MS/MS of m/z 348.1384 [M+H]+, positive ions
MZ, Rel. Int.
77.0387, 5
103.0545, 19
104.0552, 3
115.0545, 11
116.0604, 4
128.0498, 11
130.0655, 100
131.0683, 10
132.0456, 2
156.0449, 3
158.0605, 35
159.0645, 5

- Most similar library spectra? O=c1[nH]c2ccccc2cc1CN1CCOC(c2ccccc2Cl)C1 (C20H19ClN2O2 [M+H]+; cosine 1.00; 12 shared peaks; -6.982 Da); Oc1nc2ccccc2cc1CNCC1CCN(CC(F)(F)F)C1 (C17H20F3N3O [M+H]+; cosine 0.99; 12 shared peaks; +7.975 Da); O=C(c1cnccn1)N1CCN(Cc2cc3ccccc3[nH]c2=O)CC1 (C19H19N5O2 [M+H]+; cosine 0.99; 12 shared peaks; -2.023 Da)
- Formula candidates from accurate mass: C13H24ClF2NO5 (0.0 ppm), C12H24F3N3OS2 (-0.5 ppm), C9H23ClFN7O2S (+1.4 ppm), C17H21N3O3S (+2.2 ppm), C13H17N9OS (+9.9 ppm); 72 CHNOPSFCl formulas within 10 ppm
- Provide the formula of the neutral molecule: C17H21N3O3S
- Identify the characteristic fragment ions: 77.0387 = phenyl
- Enter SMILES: O=c1[nH]c2ccccc2cc1CN1CCC(S(=O)(=O)NC2CC2)C1
- MS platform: Bruker timsTOF Pro 2
- Energy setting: 60 eV
- CCS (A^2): 182.4
